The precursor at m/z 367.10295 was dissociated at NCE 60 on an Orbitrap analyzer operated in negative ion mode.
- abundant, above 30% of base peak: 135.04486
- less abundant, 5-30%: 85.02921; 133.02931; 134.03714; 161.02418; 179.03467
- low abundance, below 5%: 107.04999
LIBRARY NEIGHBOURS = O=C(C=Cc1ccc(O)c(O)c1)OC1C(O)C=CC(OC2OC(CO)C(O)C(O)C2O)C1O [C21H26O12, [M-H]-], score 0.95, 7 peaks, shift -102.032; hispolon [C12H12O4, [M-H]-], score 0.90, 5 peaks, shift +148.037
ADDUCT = [M-H]-
CANDIDATE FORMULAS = C17H20O9 (-1.4 ppm), C13H16F4N4O4 (-1.5 ppm), C12H17N8O4P (-2.2 ppm), C18H21FO5S (+2.3 ppm), C14H20F3N2O4P (-2.9 ppm); 60 CHNOPSFCl formulas within 5 ppm
FORMULA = C17H20O9
FRAGMENTS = 161.02418 C9H5O3-; 135.04486 C8H7O2-; 133.02931 C8H5O2-
CLASS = Alcohols and polyols
NP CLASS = Shikimates and Phenylpropanoids > Phenylpropanoids (C6-C3) > Cinnamic acids and derivatives
NAME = Methyl chlorogenate
SMILES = COC(=O)C1(O)CC(O)C(O)C(OC(=O)C=Cc2ccc(O)c(O)c2)C1
REPORTED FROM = Sinoadina racemosa, Chimarrhis turbinata, Centaurea bracteata and others
